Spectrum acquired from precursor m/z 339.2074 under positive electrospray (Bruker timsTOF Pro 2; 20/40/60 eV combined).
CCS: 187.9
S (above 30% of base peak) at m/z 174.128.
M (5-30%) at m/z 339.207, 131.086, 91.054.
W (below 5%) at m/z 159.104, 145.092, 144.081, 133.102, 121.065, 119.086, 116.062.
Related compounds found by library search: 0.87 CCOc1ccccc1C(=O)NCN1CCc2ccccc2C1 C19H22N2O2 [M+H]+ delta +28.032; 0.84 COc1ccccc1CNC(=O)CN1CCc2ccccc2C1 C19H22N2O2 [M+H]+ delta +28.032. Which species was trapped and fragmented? [M+H]+. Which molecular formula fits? C21H26N2O2. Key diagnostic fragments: 91.054 = benzyl/tropylium. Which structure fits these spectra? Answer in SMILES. COc1ccccc1CNC(=O)C(C)N1CCc2cc(C)ccc2C1. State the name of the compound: N-[(2-methoxyphenyl)methyl]-2-(6-methyl-1,2,3,4-tetrahydroisoquinolin-2-yl)propanamide.
